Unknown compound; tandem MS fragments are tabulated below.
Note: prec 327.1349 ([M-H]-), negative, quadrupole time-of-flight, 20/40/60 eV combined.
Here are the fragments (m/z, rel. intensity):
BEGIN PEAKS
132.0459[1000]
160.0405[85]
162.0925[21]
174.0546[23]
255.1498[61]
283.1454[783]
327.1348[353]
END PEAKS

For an [M-H]- ion, the uncharged species has mass 327.1349 + 1.0073 = 328.1422 Da.
With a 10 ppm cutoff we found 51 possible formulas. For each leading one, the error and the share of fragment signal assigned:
C18H20N2O4 -0.4 ppm, 100%
C12H21N6O3P +2.7 ppm, 100%
C15H21FN2O5 -3.9 ppm, 100%
C11H17FN8O3 +4.3 ppm, 100%
Fragment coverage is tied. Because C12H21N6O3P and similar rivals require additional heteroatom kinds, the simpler C18H20N2O4 is chosen (-0.4 ppm; RDBE 10).
What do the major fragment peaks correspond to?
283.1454 C17H19N2O2-, loss of carbon dioxide (CO2)
255.1498 C16H19N2O-, loss of C2O3
160.0405 C9H6NO2-, loss of C9H13NO2
132.0459 C8H6NO-, loss of C10H13NO3
Confirmed: Cc1ccc2oc(C(=O)N3C(C(=O)O)CC4CCCCC43)cc2n1 (C18H20N2O4).
